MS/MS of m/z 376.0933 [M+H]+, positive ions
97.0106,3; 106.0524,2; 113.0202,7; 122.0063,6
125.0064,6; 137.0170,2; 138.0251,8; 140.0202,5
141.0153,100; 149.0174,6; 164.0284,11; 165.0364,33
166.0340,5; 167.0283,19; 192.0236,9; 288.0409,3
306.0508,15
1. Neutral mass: 375.0853
2. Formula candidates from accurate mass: C18H15F2N3O2S (+1.9 ppm), C15H16ClF6NO (+9.5 ppm), C14H16F6NO2P (+10.0 ppm); 139 CHNOPSFCl formulas within 10 ppm
3. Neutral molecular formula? C18H15F2N3O2S
4. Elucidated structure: CCCC(=O)Nc1nc2ccc(NC(=O)c3c(F)cccc3F)cc2s1
5. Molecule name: N-(2-butanamido-1,3-benzothiazol-6-yl)-2,6-difluorobenzamide
6. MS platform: Bruker timsTOF Pro 2
7. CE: 60 eV
8. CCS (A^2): 193.8
